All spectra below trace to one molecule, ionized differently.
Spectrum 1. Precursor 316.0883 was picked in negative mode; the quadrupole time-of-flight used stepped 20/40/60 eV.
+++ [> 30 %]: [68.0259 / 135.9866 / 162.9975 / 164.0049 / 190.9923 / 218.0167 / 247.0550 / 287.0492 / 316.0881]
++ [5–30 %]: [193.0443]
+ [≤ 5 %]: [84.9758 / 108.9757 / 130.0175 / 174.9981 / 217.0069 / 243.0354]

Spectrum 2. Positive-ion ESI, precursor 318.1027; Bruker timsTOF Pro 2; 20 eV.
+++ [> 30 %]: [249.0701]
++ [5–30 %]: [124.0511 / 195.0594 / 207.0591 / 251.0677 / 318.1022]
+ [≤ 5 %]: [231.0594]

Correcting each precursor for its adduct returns 317.0956 from 316.0883 as [M-H]-, 317.0954 from 318.1027 as [M+H]+.
Question: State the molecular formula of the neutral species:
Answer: C14H15N5O2S
Question: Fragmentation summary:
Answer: from the [M+H]+ precursor, 249.0701 C12H13N2O2S+; 207.0591 C10H11N2OS+; 195.0594 C9H11N2OS+; 124.0511 C5H6N3O+
Question: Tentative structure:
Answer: CCOc1ccc2nc(NC(=O)CCn3cncn3)sc2c1
